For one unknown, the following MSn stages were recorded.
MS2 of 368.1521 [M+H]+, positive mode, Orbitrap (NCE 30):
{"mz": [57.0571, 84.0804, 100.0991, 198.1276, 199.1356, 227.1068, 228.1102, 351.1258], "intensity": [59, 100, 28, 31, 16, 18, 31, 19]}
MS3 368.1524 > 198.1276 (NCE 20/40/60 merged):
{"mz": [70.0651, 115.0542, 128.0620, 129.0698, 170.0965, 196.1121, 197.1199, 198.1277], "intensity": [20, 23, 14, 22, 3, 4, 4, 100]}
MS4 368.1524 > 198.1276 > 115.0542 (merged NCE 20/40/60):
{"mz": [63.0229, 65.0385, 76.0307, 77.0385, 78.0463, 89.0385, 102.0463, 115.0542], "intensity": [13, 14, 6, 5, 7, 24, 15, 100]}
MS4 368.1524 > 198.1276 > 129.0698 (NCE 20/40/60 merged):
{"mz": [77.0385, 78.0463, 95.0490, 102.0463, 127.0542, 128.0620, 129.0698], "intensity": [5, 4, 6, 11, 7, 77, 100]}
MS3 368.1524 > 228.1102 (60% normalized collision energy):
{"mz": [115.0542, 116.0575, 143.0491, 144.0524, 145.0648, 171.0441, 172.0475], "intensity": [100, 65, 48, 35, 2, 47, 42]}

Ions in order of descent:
C21H23ClN3O+ -(C7H7ClN2O)-> C14H16N+ -(C5H9N)-> C9H7+
C21H23ClN3O+ -(C7H7ClN2O)-> C14H16N+ -(C4H7N)-> C10H9+
1. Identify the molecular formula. C21H22ClN3O
2. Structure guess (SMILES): c1cccc2c1C(Oc1ccc(C#N)cc1Cl)C(N1CCCC(N)C1)C2
